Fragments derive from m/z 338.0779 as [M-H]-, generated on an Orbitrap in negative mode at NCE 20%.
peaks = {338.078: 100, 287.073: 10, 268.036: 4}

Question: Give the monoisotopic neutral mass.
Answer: 339.0853
Question: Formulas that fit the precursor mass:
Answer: C15H15F2N3O2S (-0.4 ppm), C11H14N7O4P (+2.0 ppm), C17H19ClFNOS (-2.4 ppm); 42 CHNOPSFCl formulas within 5 ppm
Question: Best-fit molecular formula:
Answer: C15H15F2N3O2S
Question: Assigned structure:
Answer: O=C(Nc1ccc(SC(F)F)cc1)c1cc2n(n1)CCCC2O
